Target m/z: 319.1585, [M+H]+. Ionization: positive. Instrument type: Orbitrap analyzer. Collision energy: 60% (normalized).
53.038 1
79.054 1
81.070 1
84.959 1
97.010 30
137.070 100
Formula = C16H22N4OS
Groups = amide, tertiary amine, pyrrolidine, thiophene, pyrazole
Smiles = Cc1nn(C)c(C)c1C(=O)NC1CCN(Cc2ccsc2)C1
